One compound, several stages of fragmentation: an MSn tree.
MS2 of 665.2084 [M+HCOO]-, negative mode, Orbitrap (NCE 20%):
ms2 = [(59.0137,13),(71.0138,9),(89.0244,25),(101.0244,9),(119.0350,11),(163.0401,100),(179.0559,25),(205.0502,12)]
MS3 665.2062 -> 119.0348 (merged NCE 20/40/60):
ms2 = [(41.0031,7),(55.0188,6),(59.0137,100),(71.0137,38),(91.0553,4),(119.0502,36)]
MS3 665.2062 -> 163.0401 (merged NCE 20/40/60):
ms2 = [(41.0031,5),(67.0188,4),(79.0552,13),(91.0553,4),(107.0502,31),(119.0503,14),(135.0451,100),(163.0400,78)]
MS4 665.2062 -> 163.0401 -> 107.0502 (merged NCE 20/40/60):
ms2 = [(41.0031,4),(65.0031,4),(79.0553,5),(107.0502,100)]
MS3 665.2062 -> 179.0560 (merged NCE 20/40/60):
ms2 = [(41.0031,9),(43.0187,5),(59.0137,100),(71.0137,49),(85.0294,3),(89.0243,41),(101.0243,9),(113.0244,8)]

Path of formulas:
C31H37O16- -(C27H30O12)-> C4H7O4-
C31H37O16- -(C22H30O13)-> C9H7O3- -(C2O2)-> C7H7O-
C31H37O16- -(C25H26O10)-> C6H11O6-
1. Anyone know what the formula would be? C30H36O14
2. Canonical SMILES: CC1=CC(=O)C2(OC3OC(C)C(O)C(O)C3OC(=O)C=Cc3ccccc3)C=COC(OC3OC(CO)C(O)C(O)C3O)C12
